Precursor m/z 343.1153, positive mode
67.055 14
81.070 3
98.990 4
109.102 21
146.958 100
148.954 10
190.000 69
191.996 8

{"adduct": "[M+H]+", "candidate_formulas": "C13H23ClO8 (-0.4 ppm), C15H22N2O3S2 (+2.5 ppm), C11H18F3N4O3P (+3.4 ppm), C10H15ClN10O2 (+3.6 ppm), C16H23O4PS (+7.5 ppm); 83 CHNOPSFCl formulas within 10 ppm", "formula": "C15H22N2O3S2", "fragments": "190.000 C6H8NO2S2+; 146.958 C4H3O2S2+; 109.102 C8H13+", "smiles": "CC(NS(=O)(=O)c1cccs1)C(=O)NCCC1=CCCCC1", "instrument": "Bruker timsTOF Pro 2", "collision_energy": "40 eV", "ccs": "177.5"}
